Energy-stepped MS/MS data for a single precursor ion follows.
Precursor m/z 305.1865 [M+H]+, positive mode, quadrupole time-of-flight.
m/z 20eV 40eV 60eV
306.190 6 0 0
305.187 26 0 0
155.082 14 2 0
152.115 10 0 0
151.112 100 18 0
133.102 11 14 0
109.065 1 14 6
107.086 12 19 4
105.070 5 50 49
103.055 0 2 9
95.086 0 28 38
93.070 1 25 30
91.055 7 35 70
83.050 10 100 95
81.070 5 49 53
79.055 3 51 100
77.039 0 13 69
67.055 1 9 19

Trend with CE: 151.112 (C10H15O+) dominant early, 79.055 (C6H7+) dominant late.
- Predicted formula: C17H24N2O3
- What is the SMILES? C1CCC2(C1)C(NCc1noc3c1COCC3)C1CCOC12
